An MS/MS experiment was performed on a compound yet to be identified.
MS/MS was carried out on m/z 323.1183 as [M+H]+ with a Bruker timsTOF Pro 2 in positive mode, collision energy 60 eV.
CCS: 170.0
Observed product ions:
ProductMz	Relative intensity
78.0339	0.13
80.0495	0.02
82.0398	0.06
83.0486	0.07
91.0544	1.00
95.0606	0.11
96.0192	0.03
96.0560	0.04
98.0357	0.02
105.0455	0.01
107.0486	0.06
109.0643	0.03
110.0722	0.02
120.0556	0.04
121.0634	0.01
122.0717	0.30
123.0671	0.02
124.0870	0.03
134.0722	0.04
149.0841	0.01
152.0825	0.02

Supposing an [M+H]+ ion, M works out to 323.1183 - 1.0073 = 322.1110 Da.
Elemental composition C14H18N4O3S (+3.3 ppm, RDBE 8), picked from 59 formulas within 10 ppm.
Candidate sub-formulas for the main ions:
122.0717 C6H8N3+, loss of C8H11NO3S
120.0556 C6H6N3+, loss of C8H13NO3S
96.0560 C4H6N3+, loss of C10H13NO3S
91.0544 C7H7+, loss of C7H12N4O3S
83.0486 C5H7O+, loss of C9H12N4O2S
82.0398 C3H4N3+, loss of C11H15NO3S
78.0339 C5H4N+, loss of C9H15N3O3S
Here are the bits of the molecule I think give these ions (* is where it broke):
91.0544 *c1ccccc1C
83.0486 *CC1CCOC1*
82.0398 *C(*)c1ncn[nH]1
Conclusion: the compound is Cc1ccccc1S(=O)(=O)NCC1CCOC1c1ncn[nH]1, formula C14H18N4O3S.
Remember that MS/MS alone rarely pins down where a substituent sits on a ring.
